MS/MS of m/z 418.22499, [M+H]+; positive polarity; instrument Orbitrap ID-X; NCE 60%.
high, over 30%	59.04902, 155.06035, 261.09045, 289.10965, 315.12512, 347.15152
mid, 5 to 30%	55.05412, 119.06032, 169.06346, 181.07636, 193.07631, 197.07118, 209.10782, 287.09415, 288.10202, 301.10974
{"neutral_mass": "417.2165", "precursor_ion": "C24H28N5O2+", "fragments": "347.15152 C20H19N4O2+, 315.12512 C19H15N4O+, 289.10965 C17H13N4O+, 155.06035 C10H7N2+, 59.04902 C3H7O+", "formula": "C24H27N5O2", "rdbe": "14", "class": "Quinolines and derivatives / Aminoquinolines and derivatives", "groups": "methoxy; primary amine; aniline nitrogen; benzene ring; pyridine; piperidine; imidazole", "smiles": "COCCOc1ccc2c(c1)ncn2-c1ccc2cccc(N3CCC(N)CC3)c2n1"}
